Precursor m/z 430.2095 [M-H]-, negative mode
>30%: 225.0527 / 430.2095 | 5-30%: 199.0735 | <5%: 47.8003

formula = C22H25N9O
precursor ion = C22H24N9O-
smiles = CN1CCN(Cc2ccc(NC(=O)c3[nH]ncc3Nc3ncnc4[nH]ccc34)cc2)CC1
instrument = Orbitrap ID-X
collision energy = NCE 20
